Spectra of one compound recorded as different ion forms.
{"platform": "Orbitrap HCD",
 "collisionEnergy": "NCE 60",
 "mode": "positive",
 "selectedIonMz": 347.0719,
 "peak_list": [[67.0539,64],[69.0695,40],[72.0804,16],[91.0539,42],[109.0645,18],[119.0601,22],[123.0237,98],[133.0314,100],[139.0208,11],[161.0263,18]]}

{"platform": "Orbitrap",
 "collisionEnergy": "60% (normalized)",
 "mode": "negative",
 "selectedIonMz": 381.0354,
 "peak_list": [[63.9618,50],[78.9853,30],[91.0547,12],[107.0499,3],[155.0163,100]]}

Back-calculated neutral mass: 346.0646 from 347.0719 as [M+H]+, 346.0660 from 381.0354 as [M+Cl]-.
1. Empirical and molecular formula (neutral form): C13H18N2O5S2
2. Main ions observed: from the [M+Cl]- precursor, 91.0547 C7H7-, 78.9853 CH3O2S-, 63.9618 O2S-
3. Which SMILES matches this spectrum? C(=O)(CC1CCS(=O)(=O)C1)NNS(=O)(=O)c1ccc(C)cc1
